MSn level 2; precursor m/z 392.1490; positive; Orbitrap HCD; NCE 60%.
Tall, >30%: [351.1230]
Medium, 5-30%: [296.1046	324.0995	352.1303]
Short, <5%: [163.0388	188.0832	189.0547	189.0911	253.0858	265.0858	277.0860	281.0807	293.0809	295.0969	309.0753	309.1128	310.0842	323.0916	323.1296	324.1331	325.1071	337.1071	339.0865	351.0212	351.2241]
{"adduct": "[M+H]+", "formula": "C23H21NO5", "smiles": "CCc1cc2c(=O)c(-c3ccc4c(c3)OCCCO4)c(C)oc2cc1OCC#N"}
